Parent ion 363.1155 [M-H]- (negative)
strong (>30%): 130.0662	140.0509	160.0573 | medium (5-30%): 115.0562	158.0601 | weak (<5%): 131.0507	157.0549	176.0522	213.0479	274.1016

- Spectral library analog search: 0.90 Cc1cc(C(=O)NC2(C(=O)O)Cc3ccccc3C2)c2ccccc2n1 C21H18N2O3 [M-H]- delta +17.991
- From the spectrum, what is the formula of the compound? C21H17FN2O3
- What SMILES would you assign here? C(=O)(NC1(C(=O)O)Cc2ccccc2C1)c1cc(C)nc2cc(F)ccc12
- Identity: 2-(7-fluoro-2-methylquinoline-4-amido)-2,3-dihydro-1H-indene-2-carboxylic acid
- MS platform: Bruker timsTOF Pro 2
- Which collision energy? 60 eV
- CCS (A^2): 192.4
